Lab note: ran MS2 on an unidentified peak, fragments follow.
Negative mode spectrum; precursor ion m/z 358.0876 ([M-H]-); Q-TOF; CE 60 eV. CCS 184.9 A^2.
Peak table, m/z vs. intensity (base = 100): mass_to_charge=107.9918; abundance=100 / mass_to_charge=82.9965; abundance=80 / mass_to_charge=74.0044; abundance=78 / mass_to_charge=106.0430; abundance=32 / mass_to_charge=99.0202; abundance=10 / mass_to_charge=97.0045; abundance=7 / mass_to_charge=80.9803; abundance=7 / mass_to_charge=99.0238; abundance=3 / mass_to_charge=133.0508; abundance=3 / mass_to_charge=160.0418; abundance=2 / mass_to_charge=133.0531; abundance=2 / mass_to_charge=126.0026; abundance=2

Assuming [M-H]-, what neutral mass results? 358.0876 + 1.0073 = 359.0949 Da.
104 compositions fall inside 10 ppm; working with C17H17N3O4S (+2.5 ppm; RDBE 11).
Interpretation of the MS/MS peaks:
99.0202 C3H3N2O2-, loss of C14H13NO2S
97.0045 C3HN2O2-, loss of C14H15NO2S
82.9965 C4H3S-, loss of C13H13N3O4
80.9803 C4HS-, loss of C13H15N3O4
Possible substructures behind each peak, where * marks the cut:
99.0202 *Cn1nc(*)oc1=O
97.0045 *Cn1nc(*)oc1=O
82.9965 *c1cccs1
80.9803 *c1cccs1
Annotation: COc1ccc(CCNC(=O)Cn2nc(-c3cccs3)oc2=O)cc1, C17H17N3O4S
A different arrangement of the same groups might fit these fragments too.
